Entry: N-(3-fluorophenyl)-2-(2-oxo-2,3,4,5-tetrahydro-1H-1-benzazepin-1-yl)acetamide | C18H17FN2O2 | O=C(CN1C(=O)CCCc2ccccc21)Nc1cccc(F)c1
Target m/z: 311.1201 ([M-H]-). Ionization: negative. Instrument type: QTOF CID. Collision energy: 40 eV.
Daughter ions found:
# TALL, above 30% of base peak
110.0411 [C6H5FN-] 118.0666 [C8H8N-] 160.0770 [C10H10NO-]
# MEDIUM, 5-30%
90.0353 [C6H4N-] 116.0514 130.0662 [C9H8N-] 144.0457 [C9H6NO-] 210.0725
CCS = 175.0
